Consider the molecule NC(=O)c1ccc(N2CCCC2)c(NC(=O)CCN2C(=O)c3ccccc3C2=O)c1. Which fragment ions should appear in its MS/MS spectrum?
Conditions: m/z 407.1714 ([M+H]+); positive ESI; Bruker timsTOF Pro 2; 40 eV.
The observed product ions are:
m/z           I(rel) (%)
---------------------------
160.0400      100
161.1076      2
163.1235      26
174.0920      3
189.1028      5
202.0500      6
204.1133      2
206.1294      17
242.1287      8
372.1349      3
390.1450      19
